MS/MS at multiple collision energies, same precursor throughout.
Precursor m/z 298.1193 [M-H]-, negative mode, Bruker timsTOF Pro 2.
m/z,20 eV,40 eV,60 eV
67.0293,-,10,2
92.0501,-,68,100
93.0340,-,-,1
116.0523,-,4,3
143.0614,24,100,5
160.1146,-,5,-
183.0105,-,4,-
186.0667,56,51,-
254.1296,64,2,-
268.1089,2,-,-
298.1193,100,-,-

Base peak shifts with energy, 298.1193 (C16H16N3O3-) first, then 92.0501 (C6H6N-) at the top of the ramp.
Fragment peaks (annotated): 254.1296 C15H16N3O-, 186.0667 C10H8N3O-, 143.0614 C9H7N2-, 92.0501 C6H6N-, 67.0293 C3H3N2-. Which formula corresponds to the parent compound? C16H17N3O3. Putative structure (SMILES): CC1(C(=O)O)CCN(C(=O)c2cncn2-c2ccccc2)C1.
